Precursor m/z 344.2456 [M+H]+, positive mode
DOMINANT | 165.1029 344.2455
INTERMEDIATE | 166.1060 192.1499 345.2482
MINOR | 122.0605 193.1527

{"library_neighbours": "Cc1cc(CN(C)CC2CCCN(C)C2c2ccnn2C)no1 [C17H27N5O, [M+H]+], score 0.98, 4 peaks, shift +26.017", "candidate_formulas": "C16H30FN5O2 (-0.1 ppm), C17H34N3O2P (-1.6 ppm), C11H31ClFN9 (+2.4 ppm), C19H29N5O (+3.2 ppm), C18H33NO5 (+7.1 ppm); 10 CHNOPSFCl formulas within 10 ppm", "formula": "C19H29N5O", "smiles": "COc1cccc(CN(C)CC2CCCN(C)C2c2ccnn2C)n1", "instrument": "Bruker timsTOF Pro 2", "collision_energy": "20 eV", "ccs": "177.3"}
